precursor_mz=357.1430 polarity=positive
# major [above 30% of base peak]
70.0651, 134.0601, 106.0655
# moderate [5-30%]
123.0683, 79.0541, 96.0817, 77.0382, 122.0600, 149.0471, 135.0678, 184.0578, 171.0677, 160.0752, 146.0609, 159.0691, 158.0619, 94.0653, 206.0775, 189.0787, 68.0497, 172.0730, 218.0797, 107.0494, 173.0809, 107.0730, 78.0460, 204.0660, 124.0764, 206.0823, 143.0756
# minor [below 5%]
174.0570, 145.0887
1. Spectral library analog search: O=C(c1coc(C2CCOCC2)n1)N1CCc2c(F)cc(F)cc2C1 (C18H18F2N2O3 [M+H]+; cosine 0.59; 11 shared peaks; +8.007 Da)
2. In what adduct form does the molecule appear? [M+H]+
3. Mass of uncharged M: 356.1348
4. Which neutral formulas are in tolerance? C10H19F3N8OS (+0.7 ppm), C17H19F3N2O3 (+2.7 ppm), C15H24N4O2S2 (+4.6 ppm); 79 CHNOPSFCl formulas within 10 ppm
5. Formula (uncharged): C17H19F3N2O3
6. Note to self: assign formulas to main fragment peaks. 134.0601 C8H8NO+; 106.0655 C7H8N+; 70.0651 C4H8N+
7. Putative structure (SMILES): C(=O)(Nc1ccc(C)cc1OCC(F)(F)F)C1CC(=O)N(C2CC2)C1
8. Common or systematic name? 1-cyclopropyl-N-[4-methyl-2-(2,2,2-trifluoroethoxy)phenyl]-5-oxopyrrolidine-3-carboxamide
9. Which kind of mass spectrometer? Bruker timsTOF Pro 2
10. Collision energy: 60 eV
11. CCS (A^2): 182.1
